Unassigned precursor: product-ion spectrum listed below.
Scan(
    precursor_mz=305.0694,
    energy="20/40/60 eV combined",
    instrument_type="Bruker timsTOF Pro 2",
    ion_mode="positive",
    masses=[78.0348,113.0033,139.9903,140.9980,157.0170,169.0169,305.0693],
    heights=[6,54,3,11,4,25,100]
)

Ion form [M+H]+; neutral M computed as 305.0694 - 1.0073 = 304.0621.
Formula: C15H13ClN2O3, +2.1 ppm, RDBE 10 (one of 70 candidates at 10 ppm).
Reading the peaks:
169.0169 C7H6ClN2O+, loss of C8H8O2
157.0170 C6H6ClN2O+, loss of C9H8O2
78.0348 C5H4N+, loss of C10H10ClNO3
Fragment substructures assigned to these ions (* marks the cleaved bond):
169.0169 *CNC(=O)c1ccncc1Cl
157.0170 *NC(=O)c1ccncc1Cl
78.0348 *c1ccncc1*
Answer: 3-[(3-chloropyridin-4-yl)formamido]-2-phenylpropanoic acid; C15H13ClN2O3; O=C(NCC(C(=O)O)c1ccccc1)c1ccncc1Cl
